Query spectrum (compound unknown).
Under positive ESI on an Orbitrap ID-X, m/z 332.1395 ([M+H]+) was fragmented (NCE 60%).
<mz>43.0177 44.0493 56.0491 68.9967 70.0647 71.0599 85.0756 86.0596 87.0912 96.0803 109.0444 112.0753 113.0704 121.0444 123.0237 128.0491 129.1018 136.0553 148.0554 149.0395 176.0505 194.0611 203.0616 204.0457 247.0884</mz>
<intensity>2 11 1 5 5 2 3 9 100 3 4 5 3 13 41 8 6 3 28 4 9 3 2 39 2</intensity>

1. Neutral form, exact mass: 331.1332
2. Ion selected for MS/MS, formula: C17H19FN3O3+
3. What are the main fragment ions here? 204.0457 C11H7FNO2+; 176.0505 C10H7FNO+; 148.0554 C9H7FN+; 129.1018 C6H13N2O+; 128.0491 C9H6N+; 87.0912 C4H11N2+; 86.0596 C4H8NO+; 44.0493 C2H6N+
4. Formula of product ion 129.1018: C6H13N2O+
5. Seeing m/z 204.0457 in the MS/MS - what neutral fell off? C6H12N2O
6. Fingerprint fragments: 109.0444 = fluorobenzyl
7. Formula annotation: C17H18FN3O3
8. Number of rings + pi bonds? 10
9. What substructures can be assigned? amide; benzene ring; piperazine; aryl fluoride
10. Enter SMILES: c1(-c2cc(CC(=O)N3CCN(C(C)=O)CC3)no2)ccc(F)cc1
